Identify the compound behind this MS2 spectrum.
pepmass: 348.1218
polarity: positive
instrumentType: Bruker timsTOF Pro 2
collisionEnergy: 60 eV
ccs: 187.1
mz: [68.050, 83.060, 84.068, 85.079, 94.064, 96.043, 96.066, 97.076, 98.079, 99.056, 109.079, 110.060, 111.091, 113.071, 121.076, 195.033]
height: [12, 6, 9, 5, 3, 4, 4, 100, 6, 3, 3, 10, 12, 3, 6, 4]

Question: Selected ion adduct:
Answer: [M+H]+
Question: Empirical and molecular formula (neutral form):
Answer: C16H18ClN5O2
Question: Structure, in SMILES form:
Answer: O=C1CC2(CNC2)N(Cc2nc(-c3cccc(Cl)c3)no2)CCN1
